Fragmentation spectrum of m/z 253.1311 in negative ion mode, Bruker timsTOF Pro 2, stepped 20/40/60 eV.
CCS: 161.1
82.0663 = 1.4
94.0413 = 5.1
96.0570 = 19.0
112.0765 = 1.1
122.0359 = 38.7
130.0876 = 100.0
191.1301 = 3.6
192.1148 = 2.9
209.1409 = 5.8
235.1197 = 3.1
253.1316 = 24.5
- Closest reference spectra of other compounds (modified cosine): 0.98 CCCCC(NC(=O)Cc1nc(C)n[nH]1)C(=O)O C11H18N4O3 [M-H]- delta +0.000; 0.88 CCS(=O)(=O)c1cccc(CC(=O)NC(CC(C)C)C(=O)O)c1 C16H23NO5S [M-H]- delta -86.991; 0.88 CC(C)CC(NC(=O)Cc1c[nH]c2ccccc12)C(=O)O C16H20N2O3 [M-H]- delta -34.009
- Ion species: [M-H]-
- Molecular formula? C11H18N4O3
- Which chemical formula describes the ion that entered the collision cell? C11H17N4O3-
- Putative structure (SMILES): Cc1n[nH]c(CC(=O)NC(CC(C)C)C(=O)O)n1
